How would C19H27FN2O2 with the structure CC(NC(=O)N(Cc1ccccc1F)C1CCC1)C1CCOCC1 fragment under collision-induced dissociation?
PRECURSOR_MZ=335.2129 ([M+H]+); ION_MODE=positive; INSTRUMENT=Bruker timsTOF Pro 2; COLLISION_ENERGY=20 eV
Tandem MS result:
109.046	100
180.119	13
206.098	35
335.213	14
Ion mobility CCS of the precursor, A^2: 175.7
